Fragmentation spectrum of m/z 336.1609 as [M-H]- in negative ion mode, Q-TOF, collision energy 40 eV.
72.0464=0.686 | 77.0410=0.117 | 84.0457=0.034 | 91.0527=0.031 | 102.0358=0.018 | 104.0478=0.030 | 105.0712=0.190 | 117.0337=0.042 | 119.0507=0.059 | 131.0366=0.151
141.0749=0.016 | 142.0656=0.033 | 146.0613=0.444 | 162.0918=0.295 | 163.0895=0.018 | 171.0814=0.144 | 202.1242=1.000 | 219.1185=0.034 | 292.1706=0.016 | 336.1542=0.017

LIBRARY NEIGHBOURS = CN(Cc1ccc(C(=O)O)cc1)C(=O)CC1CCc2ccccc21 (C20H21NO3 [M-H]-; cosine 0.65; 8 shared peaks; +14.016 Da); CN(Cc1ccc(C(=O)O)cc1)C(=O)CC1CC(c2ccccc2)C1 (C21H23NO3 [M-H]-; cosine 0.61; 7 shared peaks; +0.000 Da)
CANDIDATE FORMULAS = C21H23NO3 (+1.1 ppm), C11H21F6N5 (-5.7 ppm), C19H20FN5 (-6.2 ppm); 37 CHNOPSFCl formulas within 10 ppm
FORMULA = C21H23NO3
GROUPS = carboxylic acid, amide, benzene ring
SMILES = CN(Cc1ccc(C(=O)O)cc1)C(=O)CC1CCc2ccccc2C1
NAME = 4-{[N-methyl-2-(1,2,3,4-tetrahydronaphthalen-2-yl)acetamido]methyl}benzoic acid
